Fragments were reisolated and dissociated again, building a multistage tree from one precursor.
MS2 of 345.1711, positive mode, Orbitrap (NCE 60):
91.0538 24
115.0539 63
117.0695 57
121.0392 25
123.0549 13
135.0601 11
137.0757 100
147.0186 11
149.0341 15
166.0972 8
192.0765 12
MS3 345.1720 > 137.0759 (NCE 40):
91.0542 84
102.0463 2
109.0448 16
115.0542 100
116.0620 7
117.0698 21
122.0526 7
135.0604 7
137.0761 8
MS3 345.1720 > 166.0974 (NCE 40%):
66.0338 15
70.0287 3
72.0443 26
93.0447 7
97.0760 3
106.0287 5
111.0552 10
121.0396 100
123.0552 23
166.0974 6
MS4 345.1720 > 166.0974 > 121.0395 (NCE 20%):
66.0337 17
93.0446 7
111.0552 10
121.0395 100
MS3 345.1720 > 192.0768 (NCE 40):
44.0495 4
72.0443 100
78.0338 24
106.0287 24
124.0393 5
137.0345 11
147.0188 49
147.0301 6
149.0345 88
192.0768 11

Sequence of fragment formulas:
C18H22FN4O2+ -(C9H12N4O2)-> C9H10F+
C18H22FN4O2+ -(C10H10FNO)-> C8H12N3O+ -(C2H7N)-> C6H5N2O+
C18H22FN4O2+ -(C9H12FN)-> C9H10N3O2+
- State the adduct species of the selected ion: [M+H]+
- Molecular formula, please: C18H21FN4O2
- Annotation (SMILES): Cc1cc(F)ccc1C(C)NC(=O)Nc1ccc(C(=O)N(C)C)cn1
- Name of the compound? 6-({[(1R)-1-(4-fluoro-2-methylphenyl)ethyl]carbamoyl}amino)-N,N-dimethylpyridine-3-carboxamide
